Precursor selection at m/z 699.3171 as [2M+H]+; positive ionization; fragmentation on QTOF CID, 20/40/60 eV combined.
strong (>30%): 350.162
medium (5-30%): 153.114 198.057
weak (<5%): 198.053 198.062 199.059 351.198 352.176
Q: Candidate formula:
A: C19H19N5O2
Q: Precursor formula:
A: C38H39N10O4+
Q: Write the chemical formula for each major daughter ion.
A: 350.162 C19H20N5O2+, 153.114 C7H13N4+
Q: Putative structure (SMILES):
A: CCc1nnc2n1CCN(C(=O)c1ccc(-c3ccccc3)[nH]c1=O)C2
Q: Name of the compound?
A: 3-{3-ethyl-5H,6H,7H,8H-[1,2,4]triazolo[4,3-a]pyrazine-7-carbonyl}-6-phenyl-1,2-dihydropyridin-2-one
